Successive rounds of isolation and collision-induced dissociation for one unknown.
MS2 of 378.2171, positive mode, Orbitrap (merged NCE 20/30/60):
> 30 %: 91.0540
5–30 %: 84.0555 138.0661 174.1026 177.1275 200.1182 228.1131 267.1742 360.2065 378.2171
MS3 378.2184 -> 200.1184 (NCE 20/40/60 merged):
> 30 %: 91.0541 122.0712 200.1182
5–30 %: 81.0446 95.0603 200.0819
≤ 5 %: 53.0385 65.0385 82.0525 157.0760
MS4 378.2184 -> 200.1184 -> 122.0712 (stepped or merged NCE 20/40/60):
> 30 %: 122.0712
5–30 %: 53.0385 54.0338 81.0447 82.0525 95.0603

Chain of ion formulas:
C23H28N3O2+ -(C11H14O2)-> C12H14N3+ -(C6H6)-> C6H8N3+
What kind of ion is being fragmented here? [M+H]+. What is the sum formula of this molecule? C23H27N3O2. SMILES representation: Cc1ccc(C(C)C)c(OC(C)C(=O)Nc2ccnn2Cc2ccccc2)c1.
